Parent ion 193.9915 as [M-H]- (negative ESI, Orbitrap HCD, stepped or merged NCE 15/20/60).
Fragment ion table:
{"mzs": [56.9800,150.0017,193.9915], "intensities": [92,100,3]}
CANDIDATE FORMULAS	C6H7F2NS2 (-0.1 ppm), C8H5NO3S (-1.2 ppm), C5H3F2NO5 (+4.3 ppm)
FORMULA	C8H5NO3S
PRECURSOR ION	C8H4NO3S-
SMILES	O=C(O)c1cnc(-c2ccoc2)s1
